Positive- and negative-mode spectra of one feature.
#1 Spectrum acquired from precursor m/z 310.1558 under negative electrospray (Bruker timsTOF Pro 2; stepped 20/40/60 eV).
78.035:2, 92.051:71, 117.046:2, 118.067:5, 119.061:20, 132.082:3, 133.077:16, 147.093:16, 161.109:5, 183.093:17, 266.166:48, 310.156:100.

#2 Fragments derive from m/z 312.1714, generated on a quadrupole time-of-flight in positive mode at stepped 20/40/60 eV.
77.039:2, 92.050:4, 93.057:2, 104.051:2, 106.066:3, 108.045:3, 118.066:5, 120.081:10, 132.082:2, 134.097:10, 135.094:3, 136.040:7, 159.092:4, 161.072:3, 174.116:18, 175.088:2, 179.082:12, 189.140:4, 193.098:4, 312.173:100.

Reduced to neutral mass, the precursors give 311.1631 from 310.1558 as [M-H]-, 311.1641 from 312.1714 as [M+H]+.
FORMULA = C18H21N3O2
FRAGMENTS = from the [M-H]- precursor, 266.166 C17H20N3-; 183.093 C12H11N2-; 147.093 C9H11N2-; 119.061 C7H7N2-; 92.051 C6H6N-
SMILES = CC1CN(Cc2ncccc2C(=O)O)CCN1c1ccccc1
